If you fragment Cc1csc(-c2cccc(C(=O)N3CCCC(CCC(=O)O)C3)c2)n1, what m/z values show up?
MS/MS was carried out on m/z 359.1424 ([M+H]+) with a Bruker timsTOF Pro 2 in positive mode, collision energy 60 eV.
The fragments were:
{130.066, 3} C9H8N+, {140.050, 2} C10H6N+, {147.027, 8}, {159.014, 5} C9H5NS+, {173.030, 4} C10H7NS+, {174.038, 100} C10H8NS+, {202.033, 8} C11H8NOS+
Collision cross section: 182.8
